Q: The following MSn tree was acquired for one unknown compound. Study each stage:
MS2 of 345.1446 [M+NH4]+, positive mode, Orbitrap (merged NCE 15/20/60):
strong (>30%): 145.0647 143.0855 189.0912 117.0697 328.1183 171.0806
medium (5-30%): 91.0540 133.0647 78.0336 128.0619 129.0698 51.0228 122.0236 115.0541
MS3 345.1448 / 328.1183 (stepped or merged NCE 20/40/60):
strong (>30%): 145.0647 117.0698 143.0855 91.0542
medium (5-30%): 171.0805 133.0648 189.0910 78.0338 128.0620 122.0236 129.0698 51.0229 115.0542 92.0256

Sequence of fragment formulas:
C18H21N2O5+, minus H3N gives C18H18NO5+
formula	C18H17NO5
smiles	c1cccc(OCC2CC(Cc3ccccc3)C(=O)O2)c1[N+](=O)[O-]
name	3BDO
